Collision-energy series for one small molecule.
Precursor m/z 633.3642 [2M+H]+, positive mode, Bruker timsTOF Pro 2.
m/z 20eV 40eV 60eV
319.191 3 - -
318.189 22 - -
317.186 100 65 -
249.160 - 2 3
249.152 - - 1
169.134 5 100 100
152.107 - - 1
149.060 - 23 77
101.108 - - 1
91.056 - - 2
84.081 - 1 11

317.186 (C18H25N2O3+) is most intense at low collision energy but is overtaken by 169.134 (C9H17N2O+) at high collision energy.
{"fragments": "317.186 C18H25N2O3+, 169.134 C9H17N2O+, 149.060 C9H9O2+, 84.081 C5H10N+", "formula": "C18H24N2O3", "smiles": "CCc1ccc(O)c(C(=O)N2CCC(NC(=O)C3CC3)CC2)c1"}
